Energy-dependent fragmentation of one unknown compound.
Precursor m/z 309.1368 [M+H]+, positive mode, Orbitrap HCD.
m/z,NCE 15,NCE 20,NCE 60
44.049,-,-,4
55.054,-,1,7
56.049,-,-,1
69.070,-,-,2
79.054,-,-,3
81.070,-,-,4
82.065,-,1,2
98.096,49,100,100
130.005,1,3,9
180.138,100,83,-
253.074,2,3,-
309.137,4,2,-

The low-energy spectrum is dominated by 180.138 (C11H18NO+), the high-energy spectrum by 98.096 (C6H12N+).
Formula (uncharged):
C16H21ClN2O2
Proposed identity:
1-(4-{[(3-chloropyridin-4-yl)oxy]methyl}piperidin-1-yl)-2-cyclopropylethan-1-one
Candidate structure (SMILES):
C1CN(C(=O)CC2CC2)CCC1COc1ccncc1Cl
